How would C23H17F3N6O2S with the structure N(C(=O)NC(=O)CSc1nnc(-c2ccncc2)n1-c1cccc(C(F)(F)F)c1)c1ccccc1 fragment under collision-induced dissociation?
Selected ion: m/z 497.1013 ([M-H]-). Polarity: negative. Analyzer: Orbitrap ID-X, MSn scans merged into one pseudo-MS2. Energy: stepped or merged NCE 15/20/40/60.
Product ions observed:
- +++ (over 30%): 378.0625 185.0323 160.0622 145.0265 114.9968 57.9753
- ++ (5 to 30%): 335.0568 321.0412 319.0255 304.0801 289.0691 216.0339 176.0155 170.0464 111.9971 103.0297 87.9859 58.0295 41.9982
- + (up to 5%): 142.0406
